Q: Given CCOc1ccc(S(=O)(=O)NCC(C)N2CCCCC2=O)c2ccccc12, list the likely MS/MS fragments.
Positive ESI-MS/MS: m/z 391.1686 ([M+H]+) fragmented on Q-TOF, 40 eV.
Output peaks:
major (> 30 %):
140.108 [C8H14NO+], 139.124 [C8H15N2+]
moderate (5–30 %):
187.076, 171.081 [C12H11O+], 159.045, 143.050 [C10H7O+], 112.113 [C7H14N+]
minor (≤ 5 %):
82.067 [C5H8N+]
Ion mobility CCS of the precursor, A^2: 194.6
